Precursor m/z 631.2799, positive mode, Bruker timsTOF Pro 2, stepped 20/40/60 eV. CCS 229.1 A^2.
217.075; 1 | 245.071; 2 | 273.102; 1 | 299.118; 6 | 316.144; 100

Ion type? [2M+H]+
Proposed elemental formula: C12H21N5O3S
